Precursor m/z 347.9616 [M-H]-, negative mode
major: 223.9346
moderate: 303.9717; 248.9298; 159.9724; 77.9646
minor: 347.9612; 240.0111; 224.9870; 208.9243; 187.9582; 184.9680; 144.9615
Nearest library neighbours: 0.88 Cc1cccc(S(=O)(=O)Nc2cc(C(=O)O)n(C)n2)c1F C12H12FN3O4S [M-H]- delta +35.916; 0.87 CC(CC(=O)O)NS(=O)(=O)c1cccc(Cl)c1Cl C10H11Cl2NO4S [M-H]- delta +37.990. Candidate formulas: C11H9Cl2N3O4S (-0.6 ppm), C12H4ClF4N3OS (-3.1 ppm), C14H8Cl2F3NS (-5.1 ppm), C9H10ClF2NO5S2 (+9.1 ppm); 97 CHNOPSFCl formulas within 10 ppm. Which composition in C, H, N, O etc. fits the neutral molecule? C11H9Cl2N3O4S. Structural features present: carboxylic acid; sulfonamide; benzene ring; pyrazole; aryl chloride. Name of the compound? 3-(2,3-dichlorobenzenesulfonamido)-1-methyl-1H-pyrazole-5-carboxylic acid. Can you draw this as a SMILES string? Cn1nc(NS(=O)(=O)c2cccc(Cl)c2Cl)cc1C(=O)O. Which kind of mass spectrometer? Bruker timsTOF Pro 2. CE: 20/40/60 eV combined. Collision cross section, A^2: 182.1.
